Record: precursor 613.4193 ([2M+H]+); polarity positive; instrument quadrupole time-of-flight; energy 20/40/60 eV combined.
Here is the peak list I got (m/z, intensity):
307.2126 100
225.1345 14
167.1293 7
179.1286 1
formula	C16H26N4O2
precursor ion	C32H53N8O4+
fragments	307.2126 C16H27N4O2+; 225.1345 C10H17N4O2+; 167.1293 C8H15N4+
name	2-(cyclohexyloxy)-1-[3-(propan-2-yl)-5H,6H,7H,8H-[1,2,4]triazolo[4,3-a]pyrazin-7-yl]ethan-1-one
smiles	CC(C)c1nnc2n1CCN(C(=O)COC1CCCCC1)C2
